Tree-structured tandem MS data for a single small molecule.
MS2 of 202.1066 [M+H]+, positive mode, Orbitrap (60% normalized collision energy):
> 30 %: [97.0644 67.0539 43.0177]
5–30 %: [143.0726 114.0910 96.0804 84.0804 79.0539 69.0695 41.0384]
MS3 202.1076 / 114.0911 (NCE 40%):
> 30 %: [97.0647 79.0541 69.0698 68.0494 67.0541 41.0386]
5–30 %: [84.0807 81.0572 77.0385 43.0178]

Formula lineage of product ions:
C9H16NO4+, minus C3H4O3 gives C6H12NO+
formula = C9H15NO4
smiles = CC(=O)NC(C(=O)O)C1CCOCC1
